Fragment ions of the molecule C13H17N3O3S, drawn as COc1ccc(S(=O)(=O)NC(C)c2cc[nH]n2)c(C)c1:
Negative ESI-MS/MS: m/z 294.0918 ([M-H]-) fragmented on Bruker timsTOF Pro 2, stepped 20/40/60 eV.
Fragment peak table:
m/z	rel. int.
121.0530	290
185.0148	265
200.0389	999
CCS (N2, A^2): 180.2
